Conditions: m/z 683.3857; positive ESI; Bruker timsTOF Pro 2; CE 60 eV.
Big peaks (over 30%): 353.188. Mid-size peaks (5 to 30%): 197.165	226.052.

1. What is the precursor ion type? [2M+Na]+
2. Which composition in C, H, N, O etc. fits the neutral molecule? C16H30N2O3S
3. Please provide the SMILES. C1CC(C(C)C)CCN1C(=O)NCCS(=O)(=O)CC1CCC1
